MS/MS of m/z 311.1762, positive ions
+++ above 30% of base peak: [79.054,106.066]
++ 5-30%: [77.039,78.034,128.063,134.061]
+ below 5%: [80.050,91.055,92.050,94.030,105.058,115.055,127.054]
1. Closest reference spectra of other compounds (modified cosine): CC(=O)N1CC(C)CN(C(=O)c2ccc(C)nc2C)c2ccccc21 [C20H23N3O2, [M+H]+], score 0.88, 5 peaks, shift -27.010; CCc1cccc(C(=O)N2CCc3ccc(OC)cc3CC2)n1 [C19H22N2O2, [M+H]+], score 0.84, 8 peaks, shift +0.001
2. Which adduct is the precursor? [M+H]+
3. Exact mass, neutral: 310.1681
4. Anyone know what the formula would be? C19H22N2O2
5. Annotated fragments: 134.061 C8H8NO+, 128.063 C10H8+, 106.066 C7H8N+, 92.050 C6H6N+, 80.050 C5H6N+, 79.054 C6H7+, 78.034 C5H4N+, 77.039 C6H5+
6. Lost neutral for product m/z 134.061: C11H15NO
7. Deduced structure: O=C(NCC1CCOC1c1ccccc1)c1cccn1C1CC1
8. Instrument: Bruker timsTOF Pro 2
9. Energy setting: 60 eV
10. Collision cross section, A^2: 174.1
